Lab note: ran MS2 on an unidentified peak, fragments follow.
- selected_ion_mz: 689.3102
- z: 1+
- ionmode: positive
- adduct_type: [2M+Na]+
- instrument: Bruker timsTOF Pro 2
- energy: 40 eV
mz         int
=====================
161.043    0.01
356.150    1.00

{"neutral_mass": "333.1601", "formula": "C16H20FN5O2", "smiles": "Cc1cc(C2CN(C(=O)NCc3ncn(C)n3)CCO2)ccc1F"}
